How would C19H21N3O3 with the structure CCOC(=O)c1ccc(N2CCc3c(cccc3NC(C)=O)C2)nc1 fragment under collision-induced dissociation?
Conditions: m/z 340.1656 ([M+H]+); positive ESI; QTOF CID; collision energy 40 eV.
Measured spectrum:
above 30% of base peak: [294.124 151.051 132.081]
5-30%: [189.103 179.082 174.092 139.051 120.081 117.058]
below 5%: [162.092]
CCS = 180.3
